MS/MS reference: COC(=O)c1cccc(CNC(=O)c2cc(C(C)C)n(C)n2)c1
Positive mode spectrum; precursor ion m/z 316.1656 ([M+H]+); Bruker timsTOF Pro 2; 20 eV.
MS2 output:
INTENSE [> 30 %]: 151.087 [C8H11N2O+]; 149.060 [C9H9O2+]; 284.140 [C16H18N3O2+]
MODERATE [5–30 %]: 316.166 [C17H22N3O3+]; 273.160
CCS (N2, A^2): 183.7
